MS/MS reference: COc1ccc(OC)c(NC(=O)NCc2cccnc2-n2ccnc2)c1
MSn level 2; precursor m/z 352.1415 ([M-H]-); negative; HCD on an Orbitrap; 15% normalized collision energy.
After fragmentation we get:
mz  Intensity %
67.030  23
137.048  10
144.056  3
152.071  38
199.062  100
352.142  2
